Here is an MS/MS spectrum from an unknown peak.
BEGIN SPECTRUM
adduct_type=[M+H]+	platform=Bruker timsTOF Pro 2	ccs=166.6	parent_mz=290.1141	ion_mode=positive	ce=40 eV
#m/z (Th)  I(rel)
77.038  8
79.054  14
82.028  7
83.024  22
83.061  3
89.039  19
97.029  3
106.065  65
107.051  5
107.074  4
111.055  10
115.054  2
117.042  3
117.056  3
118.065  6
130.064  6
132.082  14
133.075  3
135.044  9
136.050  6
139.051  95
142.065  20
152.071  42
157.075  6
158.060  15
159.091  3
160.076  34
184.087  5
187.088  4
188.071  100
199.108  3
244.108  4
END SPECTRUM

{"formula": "C14H15N3O4", "smiles": "Cc1noc(CCC(=O)Nc2cccc(CC(=O)O)c2)n1"}
